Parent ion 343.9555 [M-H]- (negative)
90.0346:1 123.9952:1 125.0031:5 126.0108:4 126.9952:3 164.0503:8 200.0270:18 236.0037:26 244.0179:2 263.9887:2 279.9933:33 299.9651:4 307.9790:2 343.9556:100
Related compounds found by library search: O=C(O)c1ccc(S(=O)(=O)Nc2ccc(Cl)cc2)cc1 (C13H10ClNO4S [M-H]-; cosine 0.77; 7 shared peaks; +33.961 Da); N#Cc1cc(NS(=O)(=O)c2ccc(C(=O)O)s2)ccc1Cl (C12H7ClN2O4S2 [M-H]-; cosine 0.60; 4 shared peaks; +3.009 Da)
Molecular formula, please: C13H9Cl2NO4S
Molecular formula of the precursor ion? C13H8Cl2NO4S-
Propose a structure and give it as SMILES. O=C(O)c1ccc(S(=O)(=O)Nc2ccc(Cl)cc2)c(Cl)c1
Instrument: Bruker timsTOF Pro 2
CE: 20/40/60 eV combined
Collision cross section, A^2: 170.5
